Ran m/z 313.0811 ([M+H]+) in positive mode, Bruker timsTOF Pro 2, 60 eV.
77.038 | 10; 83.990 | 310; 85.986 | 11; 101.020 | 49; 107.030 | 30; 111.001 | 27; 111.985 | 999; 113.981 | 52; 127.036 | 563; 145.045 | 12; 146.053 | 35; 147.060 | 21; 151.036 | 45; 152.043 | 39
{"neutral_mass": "312.0744", "candidate_formulas": "C10H13N6O4P (+0.7 ppm), C14H14F2N2O2S (-1.9 ppm), C15H15F2O3P (+3.6 ppm), C14H17FN2OS2 (-9.0 ppm); 70 CHNOPSFCl formulas within 10 ppm", "formula": "C14H14F2N2O2S", "fragments": "152.043 C9H6F2+; 151.036 C9H5F2+; 127.036 C7H5F2+; 111.985 C4H2NOS+; 83.990 C3H2NS+", "smiles": "O=C(NCC(CO)Cc1ccc(F)c(F)c1)c1cscn1", "name": "N-{2-[(3,4-difluorophenyl)methyl]-3-hydroxypropyl}-1,3-thiazole-4-carboxamide"}
